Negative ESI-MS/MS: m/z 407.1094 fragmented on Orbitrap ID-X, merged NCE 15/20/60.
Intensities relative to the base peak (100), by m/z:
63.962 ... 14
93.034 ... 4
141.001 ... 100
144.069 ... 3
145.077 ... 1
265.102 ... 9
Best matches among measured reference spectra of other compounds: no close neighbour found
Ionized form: [M-H]-
Formulas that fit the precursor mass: C21H23Cl2FN2O (-1.2 ppm), C19H24N2O4S2 (-2.6 ppm), C19H21FN2O5S (+2.8 ppm); 105 CHNOPSFCl formulas within 5 ppm
What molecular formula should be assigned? C19H24N2O4S2
Which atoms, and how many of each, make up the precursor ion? C19H23N2O4S2-
Major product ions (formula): 265.102 C13H17N2O2S-; 144.069 C9H8N2-; 141.001 C6H5O2S-; 63.962 O2S-
Output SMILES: O=S(=O)(c1ccccc1)N1CCCc2cc(NS(=O)(=O)CC(C)C)ccc21
